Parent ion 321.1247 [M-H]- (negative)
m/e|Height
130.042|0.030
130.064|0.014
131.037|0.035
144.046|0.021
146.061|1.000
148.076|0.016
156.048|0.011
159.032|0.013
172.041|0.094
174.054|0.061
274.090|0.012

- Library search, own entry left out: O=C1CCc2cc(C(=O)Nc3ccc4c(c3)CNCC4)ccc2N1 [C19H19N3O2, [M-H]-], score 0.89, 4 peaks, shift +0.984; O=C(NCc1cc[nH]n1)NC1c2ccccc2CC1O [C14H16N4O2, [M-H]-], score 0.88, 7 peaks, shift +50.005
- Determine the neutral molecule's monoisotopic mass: 322.1317
- What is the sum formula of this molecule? C19H18N2O3
- Major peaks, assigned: 174.054 C10H8NO2-; 172.041 C10H6NO2-; 146.061 C9H8NO-; 131.037 C8H5NO-
- Which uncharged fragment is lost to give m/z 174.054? C9H9NO
- Tentative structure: O=C1NCC(C(=O)NC2c3ccccc3CC2O)c2ccccc21
- State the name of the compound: N-[(1S,2S)-2-hydroxy-2,3-dihydro-1H-inden-1-yl]-1-oxo-1,2,3,4-tetrahydroisoquinoline-4-carboxamide
- Which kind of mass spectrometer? Bruker timsTOF Pro 2
- Energy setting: 40 eV
- Collision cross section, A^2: 177.7
